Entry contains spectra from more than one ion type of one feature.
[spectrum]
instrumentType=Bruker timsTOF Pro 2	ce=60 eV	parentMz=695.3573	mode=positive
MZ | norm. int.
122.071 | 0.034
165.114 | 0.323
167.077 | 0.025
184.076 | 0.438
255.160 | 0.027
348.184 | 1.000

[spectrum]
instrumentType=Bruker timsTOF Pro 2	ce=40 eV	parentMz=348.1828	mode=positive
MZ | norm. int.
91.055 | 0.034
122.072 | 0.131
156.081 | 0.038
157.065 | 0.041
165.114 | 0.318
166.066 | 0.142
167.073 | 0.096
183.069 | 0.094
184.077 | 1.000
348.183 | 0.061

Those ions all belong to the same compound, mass 347.1750 from 695.3573 as [2M+H]+; 347.1755 from 348.1828 as [M+H]+.
- Assigned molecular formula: C20H21N5O
- Major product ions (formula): from the [M+H]+ precursor, 184.077 C12H10NO+, 167.073 C12H9N+, 166.066 C12H8N+, 165.114 C8H13N4+, 122.072 C6H8N3+
- Proposed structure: O=C(c1c[nH]cc1Cc1ccccc1)N1CCn2c(nnc2C2CC2)C1
